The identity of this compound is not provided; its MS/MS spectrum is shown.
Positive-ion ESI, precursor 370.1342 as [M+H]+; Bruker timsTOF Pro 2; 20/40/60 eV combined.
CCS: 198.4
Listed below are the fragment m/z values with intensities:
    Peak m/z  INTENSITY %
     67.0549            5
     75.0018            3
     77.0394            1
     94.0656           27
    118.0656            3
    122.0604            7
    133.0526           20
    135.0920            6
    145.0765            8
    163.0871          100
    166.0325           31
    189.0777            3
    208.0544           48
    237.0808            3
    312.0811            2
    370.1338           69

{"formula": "C18H19N5O2S", "name": "N-[3-(4-methoxyphenyl)-1,2,4-thiadiazol-5-yl]-2-methyl-4-(propan-2-yl)pyrimidine-5-carboxamide", "smiles": "CC(C)c1nc(C)ncc1C(=O)Nc1nc(-c2ccc(OC)cc2)ns1"}
